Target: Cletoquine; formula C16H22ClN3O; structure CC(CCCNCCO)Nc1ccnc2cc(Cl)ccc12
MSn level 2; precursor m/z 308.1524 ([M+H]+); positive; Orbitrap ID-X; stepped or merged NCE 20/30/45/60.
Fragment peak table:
- HIGH (over 30%): 130.123 [C7H16NO+] 179.037 [C9H8ClN2+] 308.153 [C16H23ClN3O+]
- MID (5 to 30%): 56.049 [C3H6N+] 69.070 [C5H9+] 74.060 [C3H8NO+] 112.112 [C7H14N+] 247.100 [C14H16ClN2+]
